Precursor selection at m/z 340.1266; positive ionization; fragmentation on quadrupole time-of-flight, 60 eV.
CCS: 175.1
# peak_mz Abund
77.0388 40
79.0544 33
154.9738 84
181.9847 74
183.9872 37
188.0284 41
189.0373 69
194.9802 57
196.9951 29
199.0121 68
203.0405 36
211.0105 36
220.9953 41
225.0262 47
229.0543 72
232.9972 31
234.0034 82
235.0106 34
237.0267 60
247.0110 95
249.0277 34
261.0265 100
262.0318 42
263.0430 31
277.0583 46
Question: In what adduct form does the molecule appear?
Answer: [M+H]+
Question: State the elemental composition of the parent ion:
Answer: C14H22N5OS2+
Question: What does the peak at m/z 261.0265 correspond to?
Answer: C11H9N4S2+
Question: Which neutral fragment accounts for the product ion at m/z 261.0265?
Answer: C3H13NO
Question: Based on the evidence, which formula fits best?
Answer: C14H21N5OS2
Question: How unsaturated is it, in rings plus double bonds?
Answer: 7
Question: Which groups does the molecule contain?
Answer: alcohol, tertiary amine, aniline nitrogen, thioether, piperidine, thiazole, pyrimidine
Question: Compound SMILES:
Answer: CSc1nc2ncnc(N3CCCC(O)(CN(C)C)C3)c2s1
